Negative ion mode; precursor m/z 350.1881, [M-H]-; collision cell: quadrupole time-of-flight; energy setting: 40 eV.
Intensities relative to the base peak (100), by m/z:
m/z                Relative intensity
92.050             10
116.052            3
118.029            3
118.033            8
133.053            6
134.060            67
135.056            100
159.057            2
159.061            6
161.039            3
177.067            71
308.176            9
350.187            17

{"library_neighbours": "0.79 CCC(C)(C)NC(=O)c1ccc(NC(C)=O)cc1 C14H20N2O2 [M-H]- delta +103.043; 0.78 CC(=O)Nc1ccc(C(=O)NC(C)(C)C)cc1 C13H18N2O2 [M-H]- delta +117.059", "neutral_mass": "351.1947", "candidate_formulas": "C21H25N3O2 (+2.0 ppm), C13H26F5N3O2 (+2.4 ppm), C10H25N9O5 (-7.1 ppm), C16H23F2N7 (-8.3 ppm); 32 CHNOPSFCl formulas within 10 ppm", "formula": "C21H25N3O2", "precursor_ion": "C21H24N3O2-", "fragments": "308.176 C19H22N3O-; 177.067 C9H9N2O2-; 135.056 C7H7N2O-; 134.060 C8H8NO-; 92.050 C6H6N-", "smiles": "CC(=O)Nc1cccc(C(=O)NCc2ccccc2CN2CCCC2)c1", "name": "3-acetamido-N-({2-[(pyrrolidin-1-yl)methyl]phenyl}methyl)benzamide"}
